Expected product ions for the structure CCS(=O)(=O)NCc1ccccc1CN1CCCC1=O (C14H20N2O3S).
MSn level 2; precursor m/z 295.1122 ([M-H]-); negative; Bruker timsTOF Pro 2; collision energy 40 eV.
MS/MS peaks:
78.9731:19 79.9809:58 84.0449:2 108.0127:100
